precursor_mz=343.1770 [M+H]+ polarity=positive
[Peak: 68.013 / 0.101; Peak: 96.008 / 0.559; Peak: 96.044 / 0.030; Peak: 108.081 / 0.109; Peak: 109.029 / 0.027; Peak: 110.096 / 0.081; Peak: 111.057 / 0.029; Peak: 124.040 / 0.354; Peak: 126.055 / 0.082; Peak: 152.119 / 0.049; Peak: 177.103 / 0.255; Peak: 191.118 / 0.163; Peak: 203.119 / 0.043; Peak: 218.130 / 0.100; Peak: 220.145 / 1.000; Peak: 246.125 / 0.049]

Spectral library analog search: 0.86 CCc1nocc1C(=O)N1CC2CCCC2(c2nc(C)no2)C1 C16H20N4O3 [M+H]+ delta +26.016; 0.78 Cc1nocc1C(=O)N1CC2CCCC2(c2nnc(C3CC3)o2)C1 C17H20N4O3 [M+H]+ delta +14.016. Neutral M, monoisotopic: 342.1692. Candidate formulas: C18H22N4O3 (+1.6 ppm), C13H22F4N4O2 (+5.4 ppm), C14H28ClFN2O4 (-7.1 ppm), C13H28F2N4S2 (-7.7 ppm); 49 CHNOPSFCl formulas within 10 ppm. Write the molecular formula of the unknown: C18H22N4O3. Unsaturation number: 10. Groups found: amide; pyrrolidine. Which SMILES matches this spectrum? c1(C2CC2)nnc(C23CCCC2CN(C(=O)c2conc2CC)C3)o1. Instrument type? Bruker timsTOF Pro 2. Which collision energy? 40 eV. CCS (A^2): 181.9.
